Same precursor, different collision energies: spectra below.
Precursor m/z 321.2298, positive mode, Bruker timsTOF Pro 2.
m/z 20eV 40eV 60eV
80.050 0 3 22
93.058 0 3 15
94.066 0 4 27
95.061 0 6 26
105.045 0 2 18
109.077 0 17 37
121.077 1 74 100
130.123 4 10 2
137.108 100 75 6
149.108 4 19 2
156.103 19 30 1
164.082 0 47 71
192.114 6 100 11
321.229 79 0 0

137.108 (C8H13N2+) dominates at low energy and 121.077 (C7H9N2+) at high energy.
- Note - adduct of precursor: [M+H]+
- Annotated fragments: 192.114 C10H14N3O+; 164.082 C8H10N3O+; 156.103 C8H14NO2+; 149.108 C9H13N2+; 137.108 C8H13N2+; 130.123 C7H16NO+; 121.077 C7H9N2+; 109.077 C6H9N2+
- Molecular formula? C17H28N4O2
- Proposed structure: C(O)C1(C)CN(C(=O)NCc2c(C3CCC3)cnn2C)CC1C
- What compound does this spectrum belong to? N-[(4-cyclobutyl-1-methyl-1H-pyrazol-5-yl)methyl]-3-(hydroxymethyl)-3,4-dimethylpyrrolidine-1-carboxamide
